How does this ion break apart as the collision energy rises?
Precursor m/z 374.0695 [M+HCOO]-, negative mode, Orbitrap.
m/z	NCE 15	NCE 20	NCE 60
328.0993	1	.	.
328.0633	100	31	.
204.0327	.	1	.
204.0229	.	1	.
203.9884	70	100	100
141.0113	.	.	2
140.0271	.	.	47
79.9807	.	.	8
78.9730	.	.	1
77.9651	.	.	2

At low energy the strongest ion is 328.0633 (C12H15ClN5O2S-), but at high energy 203.9884 (C7H7ClNO2S-) outgrows it.
FRAGMENTS: 328.0633 C12H15ClN5O2S-, 203.9884 C7H7ClNO2S-
FORMULA: C12H16ClN5O2S
SMILES: Cc1cc(S(=O)(=O)NCc2nc(N(C)C)n[nH]2)ccc1Cl
